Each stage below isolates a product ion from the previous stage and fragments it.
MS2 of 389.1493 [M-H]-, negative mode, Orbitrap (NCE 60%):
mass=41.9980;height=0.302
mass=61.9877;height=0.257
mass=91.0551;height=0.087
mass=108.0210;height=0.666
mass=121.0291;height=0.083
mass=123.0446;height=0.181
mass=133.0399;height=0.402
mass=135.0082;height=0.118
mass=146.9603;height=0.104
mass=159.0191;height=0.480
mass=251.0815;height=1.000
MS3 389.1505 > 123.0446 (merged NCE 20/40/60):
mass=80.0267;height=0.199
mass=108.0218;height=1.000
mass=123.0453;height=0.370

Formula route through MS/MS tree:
C23H21N2O4- -(C16H14N2O2)-> C7H7O2-
{"formula": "C23H22N2O4", "smiles": "COc1cccc(OC)c1C(=O)Nc1cccc(NC(=O)c2ccccc2C)c1"}
